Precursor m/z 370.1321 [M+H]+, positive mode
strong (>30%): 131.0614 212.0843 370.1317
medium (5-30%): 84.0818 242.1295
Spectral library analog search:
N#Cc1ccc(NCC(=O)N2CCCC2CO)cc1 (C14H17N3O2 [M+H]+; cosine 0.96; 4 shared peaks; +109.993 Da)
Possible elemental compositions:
C20H20ClN3O2 (+1.1 ppm), C12H21ClF5N3O2 (+1.6 ppm), C9H23Cl2F2N7O2 (-2.7 ppm), C9H19F4N5O6 (-6.3 ppm), C15H18ClF2N7 (-8.7 ppm); 93 CHNOPSFCl formulas within 10 ppm
Empirical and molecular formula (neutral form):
C20H20ClN3O2
Identify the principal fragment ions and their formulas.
242.1295 C14H16N3O+, 212.0843 C11H15ClNO+, 84.0818 C5H10N+
Which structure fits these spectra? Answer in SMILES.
N#Cc1cccc(NCC(=O)N2CCC(Oc3ccccc3Cl)CC2)c1
Compound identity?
3-({2-[4-(2-chlorophenoxy)piperidin-1-yl]-2-oxoethyl}amino)benzonitrile
Instrument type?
Bruker timsTOF Pro 2
Energy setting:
20 eV
Collision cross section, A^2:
190.4
